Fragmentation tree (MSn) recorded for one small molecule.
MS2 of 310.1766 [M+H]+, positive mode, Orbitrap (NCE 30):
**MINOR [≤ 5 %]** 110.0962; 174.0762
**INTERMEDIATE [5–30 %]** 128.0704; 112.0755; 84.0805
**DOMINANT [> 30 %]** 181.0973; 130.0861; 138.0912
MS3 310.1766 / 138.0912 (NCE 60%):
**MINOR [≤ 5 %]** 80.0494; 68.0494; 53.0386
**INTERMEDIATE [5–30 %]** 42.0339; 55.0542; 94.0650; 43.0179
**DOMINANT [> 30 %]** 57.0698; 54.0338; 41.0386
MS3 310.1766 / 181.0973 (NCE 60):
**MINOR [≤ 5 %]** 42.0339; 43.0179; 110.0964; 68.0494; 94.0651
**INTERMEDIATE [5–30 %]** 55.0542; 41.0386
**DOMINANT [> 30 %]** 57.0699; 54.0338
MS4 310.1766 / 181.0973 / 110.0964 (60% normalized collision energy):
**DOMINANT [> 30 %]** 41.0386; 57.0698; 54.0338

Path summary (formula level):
C15H24N3O4+, minus C7H12N2O3 gives C8H12NO+
C15H24N3O4+, minus C6H11NO2 gives C9H13N2O2+, minus C2HNO2 gives C7H12N+
{"formula": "C15H23N3O4", "smiles": "CC(C)(C)c1coc(CNC(=O)N2CCCC(C(=O)O)C2)n1"}
